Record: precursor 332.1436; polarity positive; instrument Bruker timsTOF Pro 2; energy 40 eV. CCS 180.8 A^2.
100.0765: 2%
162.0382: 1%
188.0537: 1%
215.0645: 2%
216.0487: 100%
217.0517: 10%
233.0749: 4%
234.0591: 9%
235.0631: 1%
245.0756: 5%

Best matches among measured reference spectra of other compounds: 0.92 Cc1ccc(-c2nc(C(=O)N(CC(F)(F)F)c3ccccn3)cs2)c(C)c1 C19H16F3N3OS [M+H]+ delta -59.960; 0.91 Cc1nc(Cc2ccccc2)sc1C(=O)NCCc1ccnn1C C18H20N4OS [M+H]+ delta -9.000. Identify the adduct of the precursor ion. [M+H]+. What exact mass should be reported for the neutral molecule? 331.1354. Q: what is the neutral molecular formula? C17H21N3O2S. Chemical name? N,N-dimethyl-3-{[2-(2-phenylethyl)-1,3-thiazol-4-yl]formamido}propanamide. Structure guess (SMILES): CN(C)C(=O)CCNC(=O)c1csc(CCc2ccccc2)n1.
